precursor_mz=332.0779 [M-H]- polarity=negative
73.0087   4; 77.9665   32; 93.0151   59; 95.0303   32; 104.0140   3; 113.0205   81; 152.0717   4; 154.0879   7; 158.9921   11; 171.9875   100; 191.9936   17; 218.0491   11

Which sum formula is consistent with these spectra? C14H17F2NO4S. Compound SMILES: C1CC(C(=O)O)CCC1CNS(=O)(=O)c1c(F)cccc1F. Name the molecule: (1r,4r)-4-[(2,6-difluorobenzenesulfonamido)methyl]cyclohexane-1-carboxylic acid. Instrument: Bruker timsTOF Pro 2. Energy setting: 40 eV. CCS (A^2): 174.4.
